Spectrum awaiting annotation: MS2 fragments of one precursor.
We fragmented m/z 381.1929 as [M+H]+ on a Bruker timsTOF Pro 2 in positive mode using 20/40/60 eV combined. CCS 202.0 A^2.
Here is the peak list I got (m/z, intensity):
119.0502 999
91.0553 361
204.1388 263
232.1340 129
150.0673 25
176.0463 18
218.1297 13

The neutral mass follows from [M+H]+ as 381.1929 - 1.0073 = 380.1856 Da.
Considering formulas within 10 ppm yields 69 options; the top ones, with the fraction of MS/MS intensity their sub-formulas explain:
C14H24N10OS +0.3 ppm, 100%
C18H25FN4O4 -0.9 ppm, 100%
C21H24N4O3 +2.1 ppm, 100%
Tie-break: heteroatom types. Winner C21H24N4O3 (+2.1 ppm, RDBE 12); runner-up C14H24N10OS needs more element kinds.
Here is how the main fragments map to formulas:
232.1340 C14H18NO2+, loss of C7H7N3O
204.1388 C13H18NO+, loss of C8H7N3O2
119.0502 C8H7O+, loss of C13H18N4O2
91.0553 C7H7+, loss of C14H18N4O3
Answer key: 4-methyl-N-{3-methyl-[1,2]oxazolo[5,4-b]pyridin-5-yl}-2-[(2-methylphenyl)formamido]pentanamide (C21H24N4O3); SMILES Cc1ccccc1C(=O)NC(CC(C)C)C(=O)Nc1cnc2onc(C)c2c1
